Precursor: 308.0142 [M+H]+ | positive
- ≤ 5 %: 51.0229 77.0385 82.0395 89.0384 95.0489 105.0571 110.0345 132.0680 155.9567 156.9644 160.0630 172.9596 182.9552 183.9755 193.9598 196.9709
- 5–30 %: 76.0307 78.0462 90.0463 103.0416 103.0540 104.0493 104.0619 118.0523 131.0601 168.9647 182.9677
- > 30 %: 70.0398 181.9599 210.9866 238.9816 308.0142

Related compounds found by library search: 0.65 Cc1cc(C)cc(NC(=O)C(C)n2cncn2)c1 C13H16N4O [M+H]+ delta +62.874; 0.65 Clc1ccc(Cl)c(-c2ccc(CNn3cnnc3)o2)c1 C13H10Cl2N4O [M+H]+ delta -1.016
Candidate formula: C11H10BrN5O
Give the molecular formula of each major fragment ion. 238.9816 C9H8BrN2O+; 210.9866 C8H8BrN2+; 182.9677 C7H6BrN+; 181.9599 C7H5BrN+; 131.0601 C8H7N2+; 118.0523 C7H6N2+; 103.0416 C7H5N+; 70.0398 C2H4N3+
If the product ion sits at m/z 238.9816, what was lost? C2H3N3
Can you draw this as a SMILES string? c1c(Br)cccc1C=NNC(=O)Cn1cncn1
Which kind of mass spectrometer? Orbitrap ID-X, MSn scans merged into one pseudo-MS2
Energy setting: NCE 20/30/40/60 merged
